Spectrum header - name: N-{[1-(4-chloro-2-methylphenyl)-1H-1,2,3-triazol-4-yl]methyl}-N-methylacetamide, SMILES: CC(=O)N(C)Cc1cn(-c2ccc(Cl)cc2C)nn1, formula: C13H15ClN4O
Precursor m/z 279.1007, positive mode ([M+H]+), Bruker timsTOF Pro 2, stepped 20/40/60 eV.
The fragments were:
# > 30 %
178.0422 / 142.0656 / 143.0732 / 115.0548
# 5–30 %
237.0907 / 141.0577 / 209.0844 / 177.0344 / 117.0581 / 89.0394
# ≤ 5 %
279.1015 / 163.0187 / 176.0267 / 128.0499 / 140.0501 / 125.0158
CCS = 165.1
